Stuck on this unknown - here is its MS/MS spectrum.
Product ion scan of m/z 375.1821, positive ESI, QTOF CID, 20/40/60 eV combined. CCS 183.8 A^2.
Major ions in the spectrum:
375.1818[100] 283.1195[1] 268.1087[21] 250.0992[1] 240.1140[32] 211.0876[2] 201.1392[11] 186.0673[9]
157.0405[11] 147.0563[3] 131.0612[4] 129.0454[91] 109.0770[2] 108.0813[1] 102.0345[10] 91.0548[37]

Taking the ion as [M+H]+, the neutral mass is 375.1821 - 1.0073 = 374.1748 Da.
Accurate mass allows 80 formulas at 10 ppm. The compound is C22H22N4O2 (+1.5 ppm, 14 rings plus double bonds).
Interpreting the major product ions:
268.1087 C15H14N3O2+, loss of C7H9N
240.1140 C14H14N3O+, loss of C8H9NO
201.1392 C13H17N2+, loss of C9H6N2O2
186.0673 C10H8N3O+, loss of C12H15NO
157.0405 C9H5N2O+, loss of C13H18N2O
129.0454 C8H5N2+, loss of C14H18N2O2
91.0548 C7H7+, loss of C15H16N4O2; benzyl/tropylium
These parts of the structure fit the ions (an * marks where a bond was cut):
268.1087 *C(=O)C1CCN(C(=O)c2cnc3ccccc3n2)CC1
240.1140 *C1CCN(C(=O)c2cnc3ccccc3n2)CC1
157.0405 *C(=O)c1cnc2ccccc2n1
129.0454 *c1cnc2ccccc2n1
Spectrum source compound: c1cccc2ncc(C(=O)N3CCC(C(=O)NCc4ccccc4)CC3)nc12, C22H22N4O2.
